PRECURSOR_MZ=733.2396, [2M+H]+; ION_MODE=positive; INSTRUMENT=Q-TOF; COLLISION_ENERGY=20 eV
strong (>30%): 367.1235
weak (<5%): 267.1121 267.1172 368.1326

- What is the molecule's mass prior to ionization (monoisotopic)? 366.1150
- Which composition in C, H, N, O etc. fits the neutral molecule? C19H18N4O2S
- Unsaturation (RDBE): 13
